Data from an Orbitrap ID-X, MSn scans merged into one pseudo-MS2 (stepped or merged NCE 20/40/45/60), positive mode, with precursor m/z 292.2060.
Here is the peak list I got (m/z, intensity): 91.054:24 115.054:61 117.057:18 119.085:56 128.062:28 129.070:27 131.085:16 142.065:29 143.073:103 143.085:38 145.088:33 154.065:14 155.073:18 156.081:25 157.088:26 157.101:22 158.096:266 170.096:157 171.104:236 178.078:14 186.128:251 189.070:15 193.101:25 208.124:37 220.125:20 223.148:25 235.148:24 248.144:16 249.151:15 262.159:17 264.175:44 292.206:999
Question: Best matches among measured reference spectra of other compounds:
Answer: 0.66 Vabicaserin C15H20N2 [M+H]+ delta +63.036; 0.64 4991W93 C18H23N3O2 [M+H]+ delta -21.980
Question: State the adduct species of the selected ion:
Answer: [M+H-H2O]+
Question: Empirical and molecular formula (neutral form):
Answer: C21H27NO
Question: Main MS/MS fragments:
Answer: 264.175 C19H22N+; 186.128 C13H16N+; 171.104 C12H13N+; 170.096 C12H12N+; 158.096 C11H12N+; 143.073 C10H9N+; 119.085 C9H11+; 115.054 C9H7+
Question: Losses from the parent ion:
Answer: C2H4 (ethylene) to 264.175
Question: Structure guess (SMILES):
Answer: Cc1cc(C)cc(C(O)(c2cc(C)cc(C)c2)C2CCCN2)c1
